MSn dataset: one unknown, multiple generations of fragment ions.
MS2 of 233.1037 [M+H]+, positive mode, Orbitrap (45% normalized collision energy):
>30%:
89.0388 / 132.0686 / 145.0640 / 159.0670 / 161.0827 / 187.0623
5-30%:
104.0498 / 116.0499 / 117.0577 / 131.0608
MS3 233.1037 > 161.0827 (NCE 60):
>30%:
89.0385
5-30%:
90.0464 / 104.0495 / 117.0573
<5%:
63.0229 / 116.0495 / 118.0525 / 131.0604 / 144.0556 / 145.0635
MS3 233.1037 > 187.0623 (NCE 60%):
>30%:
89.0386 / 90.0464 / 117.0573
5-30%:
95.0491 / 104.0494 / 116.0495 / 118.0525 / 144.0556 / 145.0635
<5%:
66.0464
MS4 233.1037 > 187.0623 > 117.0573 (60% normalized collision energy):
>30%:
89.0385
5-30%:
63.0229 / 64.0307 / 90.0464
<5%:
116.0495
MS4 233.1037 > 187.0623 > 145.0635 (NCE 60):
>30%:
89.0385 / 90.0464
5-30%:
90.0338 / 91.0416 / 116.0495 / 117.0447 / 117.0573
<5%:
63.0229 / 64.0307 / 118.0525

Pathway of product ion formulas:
C11H13N4O2+ -(C3H4O2)-> C8H9N4+
C11H13N4O2+ -(C2H6O)-> C9H7N4O+ -(CNO)-> C8H7N3+
formula: C11H12N4O2
class: Organoheterocyclic compounds > Diazanaphthalenes > Benzodiazines
smiles: CCOC(=O)NNc1nncc2ccccc12
name: todralazine
